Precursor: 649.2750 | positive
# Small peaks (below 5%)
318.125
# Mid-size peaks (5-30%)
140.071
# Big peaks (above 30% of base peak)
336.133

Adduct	[2M+Na]+
Formula	C17H19N3O3
Precursor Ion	C34H38N6NaO6+
Smiles	O=C(CN1CCCCC1=O)NCc1cc(=O)[nH]c2ccccc12
Name	N-[(2-oxo-1,2-dihydroquinolin-4-yl)methyl]-2-(2-oxopiperidin-1-yl)acetamide
Instrument	Bruker timsTOF Pro 2
Collision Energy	60 eV
Ccs	231.1
